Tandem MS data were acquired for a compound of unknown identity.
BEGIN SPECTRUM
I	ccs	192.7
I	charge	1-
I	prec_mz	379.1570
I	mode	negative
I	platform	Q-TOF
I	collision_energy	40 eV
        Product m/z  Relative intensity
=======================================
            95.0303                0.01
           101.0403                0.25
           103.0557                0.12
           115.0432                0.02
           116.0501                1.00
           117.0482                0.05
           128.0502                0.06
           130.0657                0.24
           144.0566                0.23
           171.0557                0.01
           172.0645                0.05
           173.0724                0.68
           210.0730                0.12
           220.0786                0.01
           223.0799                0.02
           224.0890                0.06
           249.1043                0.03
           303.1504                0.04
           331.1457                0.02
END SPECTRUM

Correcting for [M-H]-, the parent compound comes out at 379.1570 + 1.0073 = 380.1643 Da.
Elemental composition C21H21FN4O2 (-1.5 ppm, RDBE 13), picked from 93 formulas within 10 ppm.
Main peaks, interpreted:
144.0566 C8H6N3-, loss of C13H14FNO2
130.0657 C9H8N-, loss of C12H12FN3O2
128.0502 C9H6N-, loss of C12H14FN3O2
116.0501 C8H6N-, loss of C13H14FN3O2
103.0557 C8H7-, loss of C13H13FN4O2
Identified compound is N-[4-(3-fluorophenyl)oxan-4-yl]-2-(4-phenyl-1H-1,2,3-triazol-1-yl)acetamide; C21H21FN4O2; O=C(Cn1cc(-c2ccccc2)nn1)NC1(c2cccc(F)c2)CCOCC1
